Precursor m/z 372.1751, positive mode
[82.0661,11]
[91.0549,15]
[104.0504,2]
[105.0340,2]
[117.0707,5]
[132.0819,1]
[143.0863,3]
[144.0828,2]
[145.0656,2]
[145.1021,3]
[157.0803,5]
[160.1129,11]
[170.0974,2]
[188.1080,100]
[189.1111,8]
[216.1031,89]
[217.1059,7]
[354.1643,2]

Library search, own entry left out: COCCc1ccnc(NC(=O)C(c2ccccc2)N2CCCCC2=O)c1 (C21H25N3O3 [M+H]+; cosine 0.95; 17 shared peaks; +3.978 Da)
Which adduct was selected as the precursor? [M+H]+
Which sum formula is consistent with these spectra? C20H25N3O2S
Main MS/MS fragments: 216.1031 C13H14NO2+; 188.1080 C12H14NO+; 91.0549 C7H7+
Which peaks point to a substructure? 91.0549 = benzyl/tropylium
RDBE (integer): 10
Q: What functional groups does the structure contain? amide; lactam; benzene ring; thiazole
Please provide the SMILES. C1CCN(C(C(=O)Nc2ncc(C(C)(C)C)s2)c2ccccc2)C(=O)C1
Can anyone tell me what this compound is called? N-(5-tert-butyl-1,3-thiazol-2-yl)-2-(2-oxopiperidin-1-yl)-2-phenylacetamide
Which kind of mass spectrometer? Bruker timsTOF Pro 2
CE: 20/40/60 eV combined
CCS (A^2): 193.7
